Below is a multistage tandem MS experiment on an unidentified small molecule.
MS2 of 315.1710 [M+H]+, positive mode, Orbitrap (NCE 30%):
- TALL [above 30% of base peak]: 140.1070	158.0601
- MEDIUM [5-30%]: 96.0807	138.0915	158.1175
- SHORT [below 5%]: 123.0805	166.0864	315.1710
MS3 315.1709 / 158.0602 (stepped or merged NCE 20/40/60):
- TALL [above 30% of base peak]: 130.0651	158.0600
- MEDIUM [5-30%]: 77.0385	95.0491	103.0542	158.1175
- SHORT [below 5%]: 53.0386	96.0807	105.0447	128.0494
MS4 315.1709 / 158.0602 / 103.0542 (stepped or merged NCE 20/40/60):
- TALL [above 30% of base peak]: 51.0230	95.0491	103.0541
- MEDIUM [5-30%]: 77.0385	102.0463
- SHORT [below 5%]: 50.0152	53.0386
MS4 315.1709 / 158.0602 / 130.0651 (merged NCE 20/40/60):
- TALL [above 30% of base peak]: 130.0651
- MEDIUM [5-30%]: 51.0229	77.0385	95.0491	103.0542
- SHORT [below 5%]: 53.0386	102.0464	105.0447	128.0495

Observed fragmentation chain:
C18H23N2O3+, minus C8H15NO2 gives C10H8NO+, minus C2HNO gives C8H7+
C18H23N2O3+, minus C8H15NO2 gives C10H8NO+, minus CO gives C9H8N+
1. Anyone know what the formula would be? C18H22N2O3
2. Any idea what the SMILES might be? Cc1[nH]c2ccccc2c1C(=O)N1CCCC(CCC(=O)O)C1
